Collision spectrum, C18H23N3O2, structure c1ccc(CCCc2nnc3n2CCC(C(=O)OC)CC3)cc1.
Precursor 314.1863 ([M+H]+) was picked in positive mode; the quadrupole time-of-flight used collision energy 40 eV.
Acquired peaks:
INTENSE at m/z 254.1658	314.1870.
MODERATE at m/z 162.1036	176.1190	282.1609.
FAINT at m/z 96.0566	109.0770	136.0881	148.0878	163.1103	164.1190	200.1186.
Collision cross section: 172.6
